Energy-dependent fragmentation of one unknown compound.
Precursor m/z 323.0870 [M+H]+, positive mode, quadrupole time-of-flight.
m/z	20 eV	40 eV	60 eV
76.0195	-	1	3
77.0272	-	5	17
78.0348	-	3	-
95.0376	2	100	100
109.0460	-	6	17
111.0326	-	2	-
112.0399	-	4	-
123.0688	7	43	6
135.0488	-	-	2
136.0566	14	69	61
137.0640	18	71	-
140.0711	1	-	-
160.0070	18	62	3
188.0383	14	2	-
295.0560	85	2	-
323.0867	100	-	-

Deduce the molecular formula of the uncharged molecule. C15H15FN2O3S. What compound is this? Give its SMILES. CCOc1ccc(S(=O)(=O)N2CCc3ccc(F)cc32)cn1.
